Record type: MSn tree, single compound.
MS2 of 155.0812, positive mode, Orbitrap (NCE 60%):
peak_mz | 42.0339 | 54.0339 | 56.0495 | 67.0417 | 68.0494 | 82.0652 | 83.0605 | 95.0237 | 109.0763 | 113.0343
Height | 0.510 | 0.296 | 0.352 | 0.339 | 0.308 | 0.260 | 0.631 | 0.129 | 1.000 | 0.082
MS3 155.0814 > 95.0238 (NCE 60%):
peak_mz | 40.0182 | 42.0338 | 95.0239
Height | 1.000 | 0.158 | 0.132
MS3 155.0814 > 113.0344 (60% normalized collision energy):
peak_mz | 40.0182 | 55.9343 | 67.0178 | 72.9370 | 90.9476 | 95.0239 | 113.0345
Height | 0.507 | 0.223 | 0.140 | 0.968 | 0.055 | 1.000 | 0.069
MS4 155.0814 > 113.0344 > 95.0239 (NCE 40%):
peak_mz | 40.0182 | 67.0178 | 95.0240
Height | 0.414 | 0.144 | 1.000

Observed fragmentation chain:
C7H11N2O2+ -(C3H8O)-> C4H3N2O+
C7H11N2O2+ -(C3H6)-> C4H5N2O2+ -(H2O)-> C4H3N2O+
adduct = [M+H]+
formula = C7H10N2O2
smiles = Cc1cnn(C(C)C(=O)O)c1
